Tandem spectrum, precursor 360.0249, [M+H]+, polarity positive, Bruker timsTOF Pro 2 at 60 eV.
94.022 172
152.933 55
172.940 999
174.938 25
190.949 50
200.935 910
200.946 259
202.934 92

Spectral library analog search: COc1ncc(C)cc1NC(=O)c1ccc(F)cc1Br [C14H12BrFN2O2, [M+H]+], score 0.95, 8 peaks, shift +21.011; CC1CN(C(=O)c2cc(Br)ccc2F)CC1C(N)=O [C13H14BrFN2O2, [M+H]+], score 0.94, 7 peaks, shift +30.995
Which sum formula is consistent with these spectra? C14H15BrFNO4
Fragment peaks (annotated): 200.935 C7H3BrFO+; 172.940 C6H3BrF+; 94.022 C6H3F+
Name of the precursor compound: 2-[1-(5-bromo-2-fluorophenyl)-N-(oxan-4-yl)formamido]acetic acid
Top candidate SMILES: O=C(O)CN(C(=O)c1cc(Br)ccc1F)C1CCOCC1
